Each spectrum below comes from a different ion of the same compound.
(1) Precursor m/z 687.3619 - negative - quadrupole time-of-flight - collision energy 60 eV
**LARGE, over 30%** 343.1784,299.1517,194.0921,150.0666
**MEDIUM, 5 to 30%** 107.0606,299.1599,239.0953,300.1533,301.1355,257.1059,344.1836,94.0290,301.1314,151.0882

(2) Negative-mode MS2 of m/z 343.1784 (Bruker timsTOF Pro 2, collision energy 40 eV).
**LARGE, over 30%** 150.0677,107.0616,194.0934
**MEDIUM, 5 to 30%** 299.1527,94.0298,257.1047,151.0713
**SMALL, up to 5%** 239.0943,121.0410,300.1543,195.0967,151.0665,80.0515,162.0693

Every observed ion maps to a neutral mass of 344.1846 from 687.3619 as [2M-H]-; 344.1857 from 343.1784 as [M-H]-.
{"formula": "C18H24N4O3", "fragments": "from the [M-H]- precursor, 299.1527 C16H19N4O2-, 194.0934 C9H12N3O2-, 150.0677 C7H8N3O-, 107.0616 C6H7N2-, 94.0298 C5H4NO-", "smiles": "CC(C)Oc1ncccc1CNC(=O)c1n[nH]c2c1CC(C)OC2C"}
